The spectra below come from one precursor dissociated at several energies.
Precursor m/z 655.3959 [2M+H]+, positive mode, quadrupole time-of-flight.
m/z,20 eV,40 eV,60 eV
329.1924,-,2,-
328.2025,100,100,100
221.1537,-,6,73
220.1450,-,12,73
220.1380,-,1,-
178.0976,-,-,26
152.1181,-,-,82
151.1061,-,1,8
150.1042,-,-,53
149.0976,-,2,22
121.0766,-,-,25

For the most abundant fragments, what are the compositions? 328.2025 C19H26N3O2+; 220.1450 C12H18N3O+; 178.0976 C9H12N3O+; 152.1181 C8H14N3+; 150.1042 C8H12N3+; 149.0976 C10H13O+; 121.0766 C7H9N2+
Empirical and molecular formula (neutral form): C19H25N3O2
Structure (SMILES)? CCC(Oc1ccccc1C)C(=O)N1CCCC(c2ncc[nH]2)C1
